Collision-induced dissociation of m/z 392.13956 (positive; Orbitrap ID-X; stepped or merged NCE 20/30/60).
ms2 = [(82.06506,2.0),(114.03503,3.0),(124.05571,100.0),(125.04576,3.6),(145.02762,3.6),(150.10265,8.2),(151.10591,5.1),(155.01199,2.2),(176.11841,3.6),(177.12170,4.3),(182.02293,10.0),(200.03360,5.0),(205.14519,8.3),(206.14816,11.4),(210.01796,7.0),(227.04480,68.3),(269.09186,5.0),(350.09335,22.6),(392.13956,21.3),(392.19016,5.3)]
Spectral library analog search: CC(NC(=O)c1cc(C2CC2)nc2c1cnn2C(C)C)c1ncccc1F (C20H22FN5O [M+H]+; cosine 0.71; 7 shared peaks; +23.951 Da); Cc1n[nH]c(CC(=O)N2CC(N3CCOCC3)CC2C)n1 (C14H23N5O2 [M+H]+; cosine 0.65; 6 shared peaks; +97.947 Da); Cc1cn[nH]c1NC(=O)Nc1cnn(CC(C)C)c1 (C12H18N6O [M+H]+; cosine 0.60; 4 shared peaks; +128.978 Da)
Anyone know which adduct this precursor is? [M+H]+
What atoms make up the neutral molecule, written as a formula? C17H19ClFN7O
Which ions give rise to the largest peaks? 350.09335 C14H14ClFN7O+, 227.04480 C7H8ClN6O+, 124.05571 C7H7FN+
Rings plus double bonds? 11
Molecule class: Organoheterocyclic compounds > Diazines > Pyrimidines and pyrimidine derivatives
Functional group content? pyridine; pyrazole; pyrimidine; aryl fluoride; aryl chloride
Record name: AZ-23
Predicted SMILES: CC(C)Oc1cc(Nc2nc(NC(C)c3ccc(F)cn3)ncc2Cl)[nH]n1
